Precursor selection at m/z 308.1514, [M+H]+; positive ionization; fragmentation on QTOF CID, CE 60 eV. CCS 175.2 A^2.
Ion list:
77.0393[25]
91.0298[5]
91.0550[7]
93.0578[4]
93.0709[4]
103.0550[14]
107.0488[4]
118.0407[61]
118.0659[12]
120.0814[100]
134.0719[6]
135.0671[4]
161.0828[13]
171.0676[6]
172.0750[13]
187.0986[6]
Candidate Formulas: C11H22ClF4N3 (+0.9 ppm), C17H17N5O (+2.6 ppm), C16H22ClN3O (-3.3 ppm); 24 CHNOPSFCl formulas within 10 ppm
Formula: C17H17N5O
Fragments: 172.0750 C11H10NO+; 171.0676 C9H7N4+; 161.0828 C8H9N4+; 120.0814 C8H10N+; 118.0659 C8H8N+; 118.0407 C6H4N3+; 103.0550 C8H7+; 77.0393 C6H5+
Rdbe: 12
Smiles: CC1CC(Nc2ncnc3[nH]ccc23)C(=O)N1c1ccccc1
